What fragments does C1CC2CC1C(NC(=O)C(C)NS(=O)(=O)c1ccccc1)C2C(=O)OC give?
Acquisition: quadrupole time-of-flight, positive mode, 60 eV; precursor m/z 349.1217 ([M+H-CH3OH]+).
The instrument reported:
strong (>30%): 77.0395 93.0336
medium (5-30%): 91.0558 123.0366 96.0234 76.0182 121.0658 65.0397 74.0154 125.0631 141.0004 95.0747 67.0549 164.0704 81.0701 132.0552
Ion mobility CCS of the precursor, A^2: 178.4
